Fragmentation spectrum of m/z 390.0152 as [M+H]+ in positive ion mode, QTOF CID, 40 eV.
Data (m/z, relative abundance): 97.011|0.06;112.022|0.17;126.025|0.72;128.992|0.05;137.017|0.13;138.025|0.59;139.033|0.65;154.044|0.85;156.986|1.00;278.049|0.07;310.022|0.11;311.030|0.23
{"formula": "C14H13ClFN3O3S2", "smiles": "CS(=O)(=O)Nc1nc2c(s1)CN(C(=O)c1ccc(F)c(Cl)c1)CC2"}
